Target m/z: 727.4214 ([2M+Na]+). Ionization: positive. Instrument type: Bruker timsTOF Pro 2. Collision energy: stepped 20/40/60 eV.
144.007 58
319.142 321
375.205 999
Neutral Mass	352.2151
Formula	C22H28N2O2
Name	N-(1-benzyl-2,2-dimethylcyclopropyl)-1-tert-butyl-2-oxo-1,2-dihydropyridine-3-carboxamide
Smiles	CC(C)(C)n1cccc(C(=O)NC2(Cc3ccccc3)CC2(C)C)c1=O
